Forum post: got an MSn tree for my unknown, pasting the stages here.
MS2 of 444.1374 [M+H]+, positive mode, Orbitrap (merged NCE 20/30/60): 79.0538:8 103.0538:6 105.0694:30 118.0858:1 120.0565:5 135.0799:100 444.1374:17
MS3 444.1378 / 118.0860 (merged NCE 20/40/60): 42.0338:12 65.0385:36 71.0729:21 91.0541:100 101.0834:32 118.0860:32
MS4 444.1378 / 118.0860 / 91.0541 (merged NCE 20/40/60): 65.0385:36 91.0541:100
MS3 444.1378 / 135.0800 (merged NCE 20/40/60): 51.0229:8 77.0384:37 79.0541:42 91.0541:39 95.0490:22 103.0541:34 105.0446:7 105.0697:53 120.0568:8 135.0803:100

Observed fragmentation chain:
C25H22N3O3S+, minus C16H11N3O2S gives C9H11O+
Formula: C25H21N3O3S
Smiles: c12nc(-c3cccs3)n(CCc3ccc(OC)cc3)c(=O)c1c(=O)c1ccccc1n2C
